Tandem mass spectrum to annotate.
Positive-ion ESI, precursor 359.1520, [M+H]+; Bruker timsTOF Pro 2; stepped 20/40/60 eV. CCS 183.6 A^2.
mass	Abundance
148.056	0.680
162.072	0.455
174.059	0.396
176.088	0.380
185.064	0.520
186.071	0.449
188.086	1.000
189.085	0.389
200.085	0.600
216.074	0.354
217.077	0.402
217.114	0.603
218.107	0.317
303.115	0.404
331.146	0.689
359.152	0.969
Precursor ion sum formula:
C18H20FN4O3+
For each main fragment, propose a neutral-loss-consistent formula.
188.086 C12H11FN+; 186.071 C12H9FN+; 185.064 C12H8FN+; 162.072 C10H9FN+; 148.056 C9H7FN+
What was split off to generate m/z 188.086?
C6H9N3O3
Formula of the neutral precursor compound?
C18H19FN4O3
Which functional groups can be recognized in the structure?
amide; alcohol; benzene ring; aryl fluoride
SMILES:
O=C(c1cn(C2COCC2O)nn1)N1CC2(CCC2)c2c(F)cccc21
